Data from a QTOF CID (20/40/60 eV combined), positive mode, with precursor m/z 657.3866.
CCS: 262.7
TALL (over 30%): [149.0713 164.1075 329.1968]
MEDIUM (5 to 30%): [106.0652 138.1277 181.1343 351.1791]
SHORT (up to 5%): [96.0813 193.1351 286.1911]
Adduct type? [2M+H]+
Molecular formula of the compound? C18H24N4O2
Main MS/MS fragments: 329.1968 C18H25N4O2+, 164.1075 C10H14NO+, 149.0713 C8H9N2O+
Annotation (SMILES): Cc1cc(C(=O)NCc2ccc(NC(N)=O)cc2)c(C)n1C(C)C
